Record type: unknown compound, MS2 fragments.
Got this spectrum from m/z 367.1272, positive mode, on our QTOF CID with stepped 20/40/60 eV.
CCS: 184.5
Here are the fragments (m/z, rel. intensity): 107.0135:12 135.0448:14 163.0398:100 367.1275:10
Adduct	[M+H]+
Formula	C18H17F3N2O3
Rdbe	10
Smiles	CN(C)c1ccc(C(F)(F)F)cc1NC(=O)c1ccc2c(c1)OCCO2
